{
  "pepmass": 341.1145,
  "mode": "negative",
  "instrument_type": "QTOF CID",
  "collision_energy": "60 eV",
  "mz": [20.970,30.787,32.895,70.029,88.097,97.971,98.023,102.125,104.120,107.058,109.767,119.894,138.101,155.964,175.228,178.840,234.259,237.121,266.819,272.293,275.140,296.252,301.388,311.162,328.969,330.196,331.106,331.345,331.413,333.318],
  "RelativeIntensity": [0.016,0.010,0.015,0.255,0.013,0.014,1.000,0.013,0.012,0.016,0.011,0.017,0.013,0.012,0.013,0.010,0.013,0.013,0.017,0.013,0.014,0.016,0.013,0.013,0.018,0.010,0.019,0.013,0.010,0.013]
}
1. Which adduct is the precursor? [M-H]-
2. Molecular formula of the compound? C18H18N2O5
3. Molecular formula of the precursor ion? C18H17N2O5-
4. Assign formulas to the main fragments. 98.023 C4H4NO2-, 70.029 C3H4NO-
5. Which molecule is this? 3-methyl-5-{[(5-oxo-1-phenylpyrrolidin-3-yl)formamido]methyl}furan-2-carboxylic acid
6. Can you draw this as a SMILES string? Cc1cc(CNC(=O)C2CC(=O)N(c3ccccc3)C2)oc1C(=O)O
